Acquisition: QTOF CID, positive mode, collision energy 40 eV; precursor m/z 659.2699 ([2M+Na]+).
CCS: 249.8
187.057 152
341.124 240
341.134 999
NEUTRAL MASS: 318.1402
FORMULA: C17H22N2O2S
PRECURSOR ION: C34H44N4NaO4S2+
